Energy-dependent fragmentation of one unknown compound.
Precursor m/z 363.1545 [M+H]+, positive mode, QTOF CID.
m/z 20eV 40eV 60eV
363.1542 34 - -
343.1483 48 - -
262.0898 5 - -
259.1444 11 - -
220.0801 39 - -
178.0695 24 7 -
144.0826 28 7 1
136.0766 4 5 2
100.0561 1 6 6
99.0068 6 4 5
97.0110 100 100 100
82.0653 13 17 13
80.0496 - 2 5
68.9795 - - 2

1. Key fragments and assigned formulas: 343.1483 C19H23N2O2S+, 259.1444 C15H19N2O2+, 144.0826 C7H11FNO+, 97.0110 C5H5S+, 82.0653 C5H8N+
2. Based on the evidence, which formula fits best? C19H23FN2O2S
3. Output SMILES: COc1ccc(N(Cc2cccs2)C(=O)CC2CCNCC2F)cc1
